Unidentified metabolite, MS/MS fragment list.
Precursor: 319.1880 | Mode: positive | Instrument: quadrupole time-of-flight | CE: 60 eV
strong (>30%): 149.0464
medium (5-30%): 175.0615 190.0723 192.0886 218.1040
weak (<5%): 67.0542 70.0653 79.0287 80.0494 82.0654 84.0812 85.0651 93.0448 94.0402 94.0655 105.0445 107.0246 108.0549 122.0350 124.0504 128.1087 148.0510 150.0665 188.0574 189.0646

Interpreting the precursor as [M+H]+ gives M = 319.1880 - 1.0073, i.e. 318.1807 Da.
A 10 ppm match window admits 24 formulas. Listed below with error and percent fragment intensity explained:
C15H22N6O2 +0.9 ppm, 100%
C15H30N2OS2 +2.4 ppm, 88%
C10H23ClN10 +3.6 ppm, 98%
C13H21F3N6 +8.6 ppm, 99%
Both C15H22N6O2 and C13H21F3N6 account for the product ions equally. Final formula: C15H22N6O2 (+0.9 ppm, RDBE 8).
Interpretation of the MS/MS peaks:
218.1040 C10H12N5O+, loss of C5H11NO
192.0886 C8H10N5O+, loss of C7H13NO
190.0723 C8H8N5O+, loss of C7H15NO
175.0615 C8H7N4O+, loss of C7H16N2O
149.0464 C6H5N4O+, loss of C9H18N2O
Assigned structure Cn1ncc2c(=O)[nH]c(N3CCN(CC4CCCO4)CC3)nc21; molecular formula C15H22N6O2.
